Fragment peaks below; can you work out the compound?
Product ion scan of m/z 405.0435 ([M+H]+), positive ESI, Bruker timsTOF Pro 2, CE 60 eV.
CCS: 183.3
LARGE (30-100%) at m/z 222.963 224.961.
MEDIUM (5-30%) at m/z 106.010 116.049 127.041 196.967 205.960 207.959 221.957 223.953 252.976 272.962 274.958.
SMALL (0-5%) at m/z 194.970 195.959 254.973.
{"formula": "C16H16BrF3N2O2", "smiles": "CC(C)(C)C(NC(=O)c1cc(=O)[nH]c2c(Br)cccc12)C(F)(F)F"}
